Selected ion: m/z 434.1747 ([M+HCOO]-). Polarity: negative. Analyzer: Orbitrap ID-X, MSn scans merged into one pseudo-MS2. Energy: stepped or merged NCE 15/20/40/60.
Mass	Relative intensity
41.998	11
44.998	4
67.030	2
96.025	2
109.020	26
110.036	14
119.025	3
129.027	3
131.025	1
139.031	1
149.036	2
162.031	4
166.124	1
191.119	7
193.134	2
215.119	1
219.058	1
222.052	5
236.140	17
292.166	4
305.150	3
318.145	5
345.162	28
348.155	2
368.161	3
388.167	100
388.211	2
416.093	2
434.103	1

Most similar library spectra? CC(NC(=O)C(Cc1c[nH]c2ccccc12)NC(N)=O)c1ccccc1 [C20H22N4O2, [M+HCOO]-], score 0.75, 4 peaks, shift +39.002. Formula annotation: C17H25F2N3O5. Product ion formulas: 345.162 C16H23F2N2O4-, 236.140 C12H18N3O2-, 222.052 C9H8N3O4-, 110.036 C4H4N3O-, 41.998 CNO-. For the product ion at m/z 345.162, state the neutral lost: C2H3NO3. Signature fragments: 41.998 = cyanate. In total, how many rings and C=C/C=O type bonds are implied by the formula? 6. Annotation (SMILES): CCCC(CCC)C(=O)Nc1ccn(C2OC(CO)C(O)C2(F)F)c(=O)n1.
